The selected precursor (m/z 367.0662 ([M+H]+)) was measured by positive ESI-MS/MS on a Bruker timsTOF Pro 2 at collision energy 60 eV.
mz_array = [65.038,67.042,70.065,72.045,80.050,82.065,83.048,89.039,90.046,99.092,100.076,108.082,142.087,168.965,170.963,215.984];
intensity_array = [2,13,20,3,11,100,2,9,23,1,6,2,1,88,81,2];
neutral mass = 366.0579
formula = C16H19BrN2O3
groups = amide, lactam, benzene ring, piperidine, aryl bromide
smiles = CC1OC2(CCN(C(=O)Cc3ccc(Br)cc3)CC2)NC1=O
